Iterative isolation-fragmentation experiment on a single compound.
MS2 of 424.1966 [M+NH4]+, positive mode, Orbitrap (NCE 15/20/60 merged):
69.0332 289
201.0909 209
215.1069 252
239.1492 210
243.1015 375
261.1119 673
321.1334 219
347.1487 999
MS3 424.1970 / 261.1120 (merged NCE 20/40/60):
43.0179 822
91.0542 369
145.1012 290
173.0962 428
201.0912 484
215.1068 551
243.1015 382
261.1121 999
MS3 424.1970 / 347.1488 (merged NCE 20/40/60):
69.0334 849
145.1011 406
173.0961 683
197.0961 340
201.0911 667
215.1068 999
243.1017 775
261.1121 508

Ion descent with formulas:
C21H30NO8+, minus C6H13NO4 gives C15H17O4+
C21H30NO8+, minus C2H7NO2 gives C19H23O6+
{"formula": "C21H26O8", "np_class": "Terpenoids > Sesquiterpenoids", "smiles": "O(C(C)=O)C1C(OC(=O)C(=C)C)C2C(=C)C(=O)OC2CC(C)C=CC(=O)C1(C)O", "main_genus": "Calea"}
